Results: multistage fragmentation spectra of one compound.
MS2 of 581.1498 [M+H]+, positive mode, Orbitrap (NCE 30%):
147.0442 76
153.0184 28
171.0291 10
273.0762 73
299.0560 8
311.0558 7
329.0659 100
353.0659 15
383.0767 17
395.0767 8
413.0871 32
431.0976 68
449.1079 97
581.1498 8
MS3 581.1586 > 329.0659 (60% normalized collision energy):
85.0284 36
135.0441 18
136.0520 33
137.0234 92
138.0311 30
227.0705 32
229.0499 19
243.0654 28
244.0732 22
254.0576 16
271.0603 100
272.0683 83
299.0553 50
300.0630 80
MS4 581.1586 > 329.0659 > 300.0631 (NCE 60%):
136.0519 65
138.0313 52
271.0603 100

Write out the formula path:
C26H29O15+ -(C9H16O8)-> C17H13O7+ -(CHO)-> C16H12O6+
- Formula: C26H28O15
- What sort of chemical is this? Flavonoid glycosides
- Structure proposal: O=c1cc(-c2ccc(O)c(O)c2)oc2c(C3OC(CO)C(O)C(O)C3OC3OCC(O)C(O)C3O)c(O)cc(O)c12
- What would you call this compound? 2''-O-beta-D-Xylopyranosylorientin
